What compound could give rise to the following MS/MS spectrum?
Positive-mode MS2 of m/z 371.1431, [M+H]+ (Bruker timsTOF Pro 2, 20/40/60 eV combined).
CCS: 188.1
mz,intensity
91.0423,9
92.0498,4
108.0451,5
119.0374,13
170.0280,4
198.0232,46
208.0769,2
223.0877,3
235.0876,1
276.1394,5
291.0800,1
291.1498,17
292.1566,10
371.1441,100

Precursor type [M+H]+; M(neutral) = 371.1431 - 1.0073 = 370.1358 Da.
My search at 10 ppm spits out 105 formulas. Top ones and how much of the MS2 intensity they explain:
C17H23FN2O4S -1.2 ppm, 94%
C11H24FN6O3PS +1.6 ppm, 100%
C20H22N2O3S +1.9 ppm, 100%
C10H23FN8O2S2 -3.0 ppm, 96%
C16H21F2N4O2P -3.2 ppm, 94%
Rather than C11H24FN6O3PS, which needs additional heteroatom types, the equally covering C20H22N2O3S is selected (+1.9 ppm, RDBE 11).
Interpretation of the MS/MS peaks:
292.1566 C19H20N2O+, loss of CH3O2S
291.1498 C19H19N2O+, loss of CH4O2S
276.1394 C19H18NO+, loss of CH5NO2S
223.0877 C14H11N2O+, loss of C6H12O2S
198.0232 C8H8NO3S+, loss of C12H15N
170.0280 C7H8NO2S+, loss of C13H15NO
119.0374 C7H5NO+, loss of C13H18NO2S
92.0498 C6H6N+, loss of C14H17NO3S
91.0423 C6H5N+, loss of C14H18NO3S
Substructure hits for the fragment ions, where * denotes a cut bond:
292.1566 *Nc1cccc(C(=O)N2CC3(CCCC3)c3ccccc32)c1
291.1498 *Nc1cccc(C(=O)N2CC3(CCCC3)c3ccccc32)c1
276.1394 *c1cccc(C(=O)N2CC3(CCCC3)c3ccccc32)c1
198.0232 *C(=O)c1cccc(NS(C)(=O)=O)c1
So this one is N-[3-({1',2'-dihydrospiro[cyclopentane-1,3'-indol]-1'-yl}carbonyl)phenyl]methanesulfonamide, C20H22N2O3S, with SMILES CS(=O)(=O)Nc1cccc(C(=O)N2CC3(CCCC3)c3ccccc32)c1.
